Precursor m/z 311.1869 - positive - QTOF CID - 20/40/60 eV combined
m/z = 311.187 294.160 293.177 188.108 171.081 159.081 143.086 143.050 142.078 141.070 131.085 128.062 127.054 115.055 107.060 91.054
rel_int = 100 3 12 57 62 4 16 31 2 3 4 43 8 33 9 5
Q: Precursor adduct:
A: [M+H]+
Q: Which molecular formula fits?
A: C18H22N4O
Q: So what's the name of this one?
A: 8-(aminomethyl)-N-[(4-aminopyridin-2-yl)methyl]-5,6,7,8-tetrahydronaphthalene-2-carboxamide
Q: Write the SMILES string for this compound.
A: NCC1CCCc2ccc(C(=O)NCc3cc(N)ccn3)cc21
